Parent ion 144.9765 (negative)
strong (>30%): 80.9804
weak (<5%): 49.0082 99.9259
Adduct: [M-H]-
Neutral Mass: 145.9838
Formula: C5H3FO2S
Fragments: 80.9804 C4HS-
Class: Organoheterocyclic compounds > Thiophenes > Thiophene carboxylic acids and derivatives
Smiles: O=C(O)c1ccc(F)s1
Instrument: Orbitrap ID-X
Collision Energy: NCE 60
